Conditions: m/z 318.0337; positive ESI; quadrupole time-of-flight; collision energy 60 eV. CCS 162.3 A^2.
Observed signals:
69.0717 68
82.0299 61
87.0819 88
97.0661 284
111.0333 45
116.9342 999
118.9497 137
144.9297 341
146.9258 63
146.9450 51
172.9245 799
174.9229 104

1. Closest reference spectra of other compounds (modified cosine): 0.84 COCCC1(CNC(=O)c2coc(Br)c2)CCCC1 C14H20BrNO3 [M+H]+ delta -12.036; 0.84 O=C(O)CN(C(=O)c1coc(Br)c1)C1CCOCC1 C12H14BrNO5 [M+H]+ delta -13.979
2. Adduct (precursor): [M+H]+
3. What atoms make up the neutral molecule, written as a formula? C12H16BrNO4
4. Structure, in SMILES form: COC(=O)CCC(C)(C)NC(=O)c1coc(Br)c1
